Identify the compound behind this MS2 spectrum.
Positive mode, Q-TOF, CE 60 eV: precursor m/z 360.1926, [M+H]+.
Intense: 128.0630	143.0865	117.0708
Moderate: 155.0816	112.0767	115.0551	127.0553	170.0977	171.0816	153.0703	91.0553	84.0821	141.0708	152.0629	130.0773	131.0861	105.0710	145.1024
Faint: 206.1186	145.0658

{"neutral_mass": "359.1845", "precursor_ion": "C19H26N3O4+", "fragments": "170.0977 C12H12N+, 155.0816 C7H11N2O2+, 143.0865 C11H11+, 128.0630 C10H8+, 127.0553 C10H7+, 117.0708 C9H9+, 115.0551 C9H7+, 112.0767 C6H10NO+", "diagnostic_ions": "91.0553 = benzyl/tropylium; 84.0821 = tetrahydropyridinium (piperidine type)", "formula": "C19H25N3O4", "rdbe": "9", "groups": "carboxylic acid; lactam; urea; benzene ring; piperidine", "name": "2-(1-{[(2-oxopiperidin-3-yl)methyl]carbamoyl}piperidin-4-yl)benzoic acid", "smiles": "O=C(O)c1ccccc1C1CCN(C(=O)NCC2CCCNC2=O)CC1"}
